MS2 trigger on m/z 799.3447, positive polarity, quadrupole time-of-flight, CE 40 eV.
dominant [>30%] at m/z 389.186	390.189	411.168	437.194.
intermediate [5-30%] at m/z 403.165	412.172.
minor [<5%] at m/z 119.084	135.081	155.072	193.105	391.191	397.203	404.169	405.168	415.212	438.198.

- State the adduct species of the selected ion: [2M+Na]+
- Formula: C24H24N2O3
- Elemental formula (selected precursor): C48H48N4NaO6+
- Key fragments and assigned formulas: 411.168 C24H24N2NaO3+
- Candidate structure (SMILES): O=C(c1coc(C2CCOCC2)n1)N1Cc2ccccc2C(c2ccccc2)C1
- Which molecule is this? 2-[2-(oxan-4-yl)-1,3-oxazole-4-carbonyl]-4-phenyl-1,2,3,4-tetrahydroisoquinoline
